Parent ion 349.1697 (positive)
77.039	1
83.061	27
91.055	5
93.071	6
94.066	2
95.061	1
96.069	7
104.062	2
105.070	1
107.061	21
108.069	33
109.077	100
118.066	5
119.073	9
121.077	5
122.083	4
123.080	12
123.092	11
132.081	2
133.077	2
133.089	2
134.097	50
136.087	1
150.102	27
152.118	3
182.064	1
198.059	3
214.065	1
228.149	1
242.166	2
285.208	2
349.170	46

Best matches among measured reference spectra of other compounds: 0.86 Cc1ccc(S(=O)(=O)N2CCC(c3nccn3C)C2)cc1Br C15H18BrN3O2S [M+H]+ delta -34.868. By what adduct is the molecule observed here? [M+H]+. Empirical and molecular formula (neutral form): C17H24N4O2S. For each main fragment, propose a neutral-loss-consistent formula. 150.102 C8H12N3+, 134.097 C9H12N+, 109.077 C6H9N2+, 108.069 C6H8N2+, 83.061 C4H7N2+. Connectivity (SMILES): Cc1ccc(S(=O)(=O)N2CCC(c3nccn3C)C2)cc1N(C)C. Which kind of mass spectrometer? Bruker timsTOF Pro 2. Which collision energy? 40 eV. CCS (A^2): 186.4.
